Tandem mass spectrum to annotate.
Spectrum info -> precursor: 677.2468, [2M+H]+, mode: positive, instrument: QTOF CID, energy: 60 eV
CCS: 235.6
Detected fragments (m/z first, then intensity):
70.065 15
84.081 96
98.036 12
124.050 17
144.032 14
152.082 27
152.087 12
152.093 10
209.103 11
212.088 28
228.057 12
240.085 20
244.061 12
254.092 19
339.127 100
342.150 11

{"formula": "C15H16F2N4O3", "groups": "amide; benzene ring; piperidine; aryl fluoride", "smiles": "O=C(COc1cc(F)cc(F)c1)N1CCCCC1c1nc(=O)[nH][nH]1"}
